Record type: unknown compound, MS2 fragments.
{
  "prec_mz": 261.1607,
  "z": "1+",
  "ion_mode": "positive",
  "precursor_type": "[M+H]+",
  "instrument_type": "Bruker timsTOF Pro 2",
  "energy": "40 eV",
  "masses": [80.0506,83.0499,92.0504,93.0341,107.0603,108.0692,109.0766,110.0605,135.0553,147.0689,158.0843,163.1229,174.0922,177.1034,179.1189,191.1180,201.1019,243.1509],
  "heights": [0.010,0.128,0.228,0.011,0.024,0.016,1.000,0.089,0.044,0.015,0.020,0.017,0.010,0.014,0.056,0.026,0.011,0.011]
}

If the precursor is [M+H]+, then M = 261.1607 - 1.0073 = 260.1534 Da.
With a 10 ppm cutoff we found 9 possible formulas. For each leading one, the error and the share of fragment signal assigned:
C8H20N8S +1.0 ppm, 85%
C15H20N2O2 +3.6 ppm, 100%
C8H17FN8O +9.6 ppm, 97%
Candidate C15H20N2O2 preferred (+3.6 ppm, RDBE 7); candidates such as C8H17FN8O achieve the same coverage only with more heteroatom kinds.
Working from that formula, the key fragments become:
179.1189 C10H15N2O+, loss of C5H6O
135.0553 C7H7N2O+, loss of C8H14O
109.0766 C6H9N2+, loss of C9H12O2
92.0504 C6H6N+, loss of C9H15NO2
83.0499 C5H7O+, loss of C10H14N2O
So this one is 2-methyl-N-[3-(2-methylpropanamido)phenyl]cyclopropane-1-carboxamide, C15H20N2O2, with SMILES CC(C)C(=O)Nc1cccc(NC(=O)C2CC2C)c1.
